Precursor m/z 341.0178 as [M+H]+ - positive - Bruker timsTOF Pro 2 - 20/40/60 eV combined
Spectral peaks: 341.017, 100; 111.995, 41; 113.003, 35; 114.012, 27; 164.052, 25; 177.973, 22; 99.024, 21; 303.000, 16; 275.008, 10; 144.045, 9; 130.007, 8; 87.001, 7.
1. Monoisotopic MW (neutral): 340.0096
2. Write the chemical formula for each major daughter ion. 164.052 C6H8F2NO2+, 113.003 C5H2FO2+, 111.995 C5H3ClN+
3. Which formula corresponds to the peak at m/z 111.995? C5H3ClN+
4. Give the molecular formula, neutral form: C11H11ClF2N2O4S
5. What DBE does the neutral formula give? 6
6. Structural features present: carboxylic acid; sulfonamide; pyridine; piperidine; aryl chloride
7. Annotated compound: 1-[(5-chloropyridin-3-yl)sulfonyl]-4,4-difluoropiperidine-3-carboxylic acid
8. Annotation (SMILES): O=C(O)C1CN(S(=O)(=O)c2cncc(Cl)c2)CCC1(F)F
